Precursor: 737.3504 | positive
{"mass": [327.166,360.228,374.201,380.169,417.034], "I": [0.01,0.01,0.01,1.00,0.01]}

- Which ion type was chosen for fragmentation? [2M+Na]+
- What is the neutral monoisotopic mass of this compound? 357.1801
- Formula: C18H23N5O3
- Note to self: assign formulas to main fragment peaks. 380.169 C18H23N5NaO3+
- Instrument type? Bruker timsTOF Pro 2
- Which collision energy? 40 eV
- CCS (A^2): 260.9
